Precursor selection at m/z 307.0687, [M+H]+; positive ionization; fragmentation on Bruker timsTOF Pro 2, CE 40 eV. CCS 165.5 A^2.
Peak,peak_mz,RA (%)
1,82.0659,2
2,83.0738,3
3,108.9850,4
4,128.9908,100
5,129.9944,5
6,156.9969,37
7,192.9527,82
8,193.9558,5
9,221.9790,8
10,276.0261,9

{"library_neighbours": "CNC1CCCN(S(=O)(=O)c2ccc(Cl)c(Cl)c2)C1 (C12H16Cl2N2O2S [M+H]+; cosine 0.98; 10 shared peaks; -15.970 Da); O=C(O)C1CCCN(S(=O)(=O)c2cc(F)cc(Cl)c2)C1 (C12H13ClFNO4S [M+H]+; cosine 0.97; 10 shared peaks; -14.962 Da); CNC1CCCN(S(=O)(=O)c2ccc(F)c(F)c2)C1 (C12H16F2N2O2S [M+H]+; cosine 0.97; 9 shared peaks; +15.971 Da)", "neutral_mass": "306.0605", "candidate_formulas": "C11H21Cl2FO2S (-3.0 ppm), C12H16ClFN2O2S (+3.0 ppm), C10H18ClF2O4P (+4.9 ppm), C9H14N4O6S (-6.5 ppm); 76 CHNOPSFCl formulas within 10 ppm", "formula": "C12H16ClFN2O2S", "fragments": "276.0261 C11H12ClFNO2S+; 192.9527 C6H3ClFO2S+; 128.9908 C6H3ClF+", "rdbe": "5", "groups": "secondary amine; sulfonamide; benzene ring; piperidine; aryl fluoride; aryl chloride", "smiles": "CNC1CCCN(S(=O)(=O)c2ccc(F)c(Cl)c2)C1"}
